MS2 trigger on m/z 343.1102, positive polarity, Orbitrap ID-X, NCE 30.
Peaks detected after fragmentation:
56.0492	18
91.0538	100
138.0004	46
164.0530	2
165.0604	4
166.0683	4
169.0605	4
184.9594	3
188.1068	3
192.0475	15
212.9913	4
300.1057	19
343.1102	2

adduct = [M+H]+
neutral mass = 342.1038
precursor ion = C18H19N2O3S+
fragments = 300.1057 C17H18NO2S+, 138.0004 C6H4NOS+, 91.0538 C7H7+
neutral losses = CHNO (isocyanic acid) to 300.1057
diagnostic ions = 91.0538 = benzyl/tropylium
formula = C18H18N2O3S
rdbe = 11
groups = ester; urea; benzene ring; thiophene
smiles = CC1=C(C(=O)OCc2ccccc2)C(c2ccsc2)NC(=O)N1C
